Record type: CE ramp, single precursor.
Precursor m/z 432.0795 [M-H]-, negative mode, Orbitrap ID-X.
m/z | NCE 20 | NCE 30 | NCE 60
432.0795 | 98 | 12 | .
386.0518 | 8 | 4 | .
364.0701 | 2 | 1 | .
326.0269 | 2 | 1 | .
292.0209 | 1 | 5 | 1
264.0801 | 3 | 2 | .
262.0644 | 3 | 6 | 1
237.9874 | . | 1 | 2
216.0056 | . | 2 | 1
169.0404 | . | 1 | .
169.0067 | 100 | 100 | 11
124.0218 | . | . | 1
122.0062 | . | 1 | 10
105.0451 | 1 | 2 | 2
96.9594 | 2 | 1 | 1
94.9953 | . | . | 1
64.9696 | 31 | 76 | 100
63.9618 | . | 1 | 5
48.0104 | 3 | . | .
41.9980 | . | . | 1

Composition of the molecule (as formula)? C18H19N5O4S2. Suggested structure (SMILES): Cc1sc(-c2nnc(C(=O)N3CCCC3)o2)cc1S(=O)(=O)NCc1cccnc1. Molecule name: 2-METHYL-N-[(PYRIDIN-3-YL)METHYL]-5-[5-(PYRROLIDINE-1-CARBONYL)-1,3,4-OXADIAZOL-2-YL]THIOPHENE-3-SULFONAMIDE.
